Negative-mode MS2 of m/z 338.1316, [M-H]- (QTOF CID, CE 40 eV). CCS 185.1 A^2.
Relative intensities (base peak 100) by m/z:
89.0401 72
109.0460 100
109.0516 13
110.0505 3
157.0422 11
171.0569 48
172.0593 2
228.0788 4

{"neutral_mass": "339.1383", "formula": "C19H18FN3O2", "precursor_ion": "C19H17FN3O2-", "smiles": "CNC(=O)Cn1ccc2ccc(NC(=O)c3cc(C)ccc3F)cc21"}
